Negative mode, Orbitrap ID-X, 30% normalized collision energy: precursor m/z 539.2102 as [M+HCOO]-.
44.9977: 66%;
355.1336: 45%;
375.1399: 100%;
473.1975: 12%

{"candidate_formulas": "C24H35ClN4O3S (+0.3 ppm), C26H32F2O7 (+0.8 ppm), C27H28F2N4O3 (-1.9 ppm), C18H37ClF2N4O5S (-4.3 ppm); 148 CHNOPSFCl formulas within 5 ppm", "formula": "C26H32F2O7", "fragments": "473.1975 C26H30FO7-, 44.9977 CHO2-", "class": "Pregnane steroids", "smiles": "CC(=O)OCC(=O)C12OC(C)(C)OC1CC1C3CC(F)C4=CC(=O)C=CC4(C)C3(F)C(O)CC12C", "name": "fluocinonide"}
